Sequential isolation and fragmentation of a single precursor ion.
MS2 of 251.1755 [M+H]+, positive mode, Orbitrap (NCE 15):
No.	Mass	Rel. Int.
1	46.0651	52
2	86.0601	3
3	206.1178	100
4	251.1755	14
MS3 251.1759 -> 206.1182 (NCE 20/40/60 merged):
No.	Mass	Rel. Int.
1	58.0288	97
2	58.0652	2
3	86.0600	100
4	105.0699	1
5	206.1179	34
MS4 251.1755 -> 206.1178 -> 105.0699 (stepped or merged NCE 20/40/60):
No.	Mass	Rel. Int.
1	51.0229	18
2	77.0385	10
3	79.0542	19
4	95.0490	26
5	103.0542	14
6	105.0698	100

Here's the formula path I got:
C14H23N2O2+ -(C2H7N)-> C12H16NO2+ -(C4H7NO2)-> C8H9+
formula	C14H22N2O2
name	rivastigmine
smiles	CCN(C)C(=O)Oc1cccc(C(C)N(C)C)c1
